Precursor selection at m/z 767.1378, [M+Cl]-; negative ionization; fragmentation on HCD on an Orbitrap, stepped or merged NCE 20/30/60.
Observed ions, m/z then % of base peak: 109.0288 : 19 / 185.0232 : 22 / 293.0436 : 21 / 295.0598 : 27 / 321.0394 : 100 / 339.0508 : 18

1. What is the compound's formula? C37H32O16
2. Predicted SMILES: COC(=O)C(Cc1ccc(O)c(O)c1)OC(=O)C=Cc1ccc(O)c2c1C(C(=O)OC(Cc1ccc(O)c(O)c1)C(=O)O)C(c1ccc(O)c(O)c1)O2
3. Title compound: 9'-Methyl lithospermate B
